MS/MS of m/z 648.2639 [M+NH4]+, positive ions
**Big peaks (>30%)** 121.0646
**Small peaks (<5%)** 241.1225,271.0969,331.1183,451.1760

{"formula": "C32H38O13", "fragments": "121.0646 C8H9O+", "class": "Lipids and lipid-like molecules > Prenol lipids > Terpene glycosides", "np_class": "Terpenoids > Monoterpenoids", "smiles": "CC=C1C(OC2OC(CO)C(O)C(O)C2O)OC=C(C(=O)OCCc2ccc(O)cc2)C1CC(=O)OCCc1ccc(O)cc1", "reported_from": "Fraxinus ornus, Fraxinus griffithii, Fraxinus formosana", "instrument": "Orbitrap ID-X", "collision_energy": "NCE 20"}
